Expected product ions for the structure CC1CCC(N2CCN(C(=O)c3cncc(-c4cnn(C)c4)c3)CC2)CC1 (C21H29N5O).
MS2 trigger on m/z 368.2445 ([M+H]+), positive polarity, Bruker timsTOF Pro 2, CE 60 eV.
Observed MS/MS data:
Mz 188.0828 Int 4 C10H10N3O+, Mz 186.0667 Int 9 C10H8N3O+, Mz 158.0719 Int 100 C9H8N3+, Mz 157.0641 Int 3, Mz 143.0485 Int 5, Mz 131.0611 Int 29 C8H7N2+, Mz 118.0529 Int 2 C7H6N2+, Mz 117.0449 Int 4 C7H5N2+, Mz 104.0496 Int 7, Mz 90.0341 Int 4 C6H4N+, Mz 77.0387 Int 2 C6H5+
